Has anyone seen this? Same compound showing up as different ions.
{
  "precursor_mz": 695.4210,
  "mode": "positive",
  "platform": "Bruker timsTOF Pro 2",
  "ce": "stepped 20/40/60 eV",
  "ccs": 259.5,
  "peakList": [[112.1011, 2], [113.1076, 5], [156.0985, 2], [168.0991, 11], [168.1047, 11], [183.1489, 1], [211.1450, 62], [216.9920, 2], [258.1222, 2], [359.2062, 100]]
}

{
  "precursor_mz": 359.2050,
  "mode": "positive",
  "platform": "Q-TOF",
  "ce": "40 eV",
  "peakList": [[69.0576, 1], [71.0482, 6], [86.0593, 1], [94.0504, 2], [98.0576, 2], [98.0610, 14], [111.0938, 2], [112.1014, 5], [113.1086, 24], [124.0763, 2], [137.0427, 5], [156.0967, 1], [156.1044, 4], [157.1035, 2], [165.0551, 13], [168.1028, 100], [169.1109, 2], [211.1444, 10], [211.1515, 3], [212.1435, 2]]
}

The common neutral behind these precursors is 336.2159 from 695.4210 as [2M+Na]+, 336.2158 from 359.2050 as [M+Na]+.
- Which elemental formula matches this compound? C17H28N4O3
- Fragmentation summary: from the [2M+Na]+ precursor, 359.2062 C17H28N4NaO3+, 113.1076 C6H13N2+
- Propose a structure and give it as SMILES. CC(C)(C)c1nc(CN2CCCN(C(=O)C3CCCO3)CC2)no1
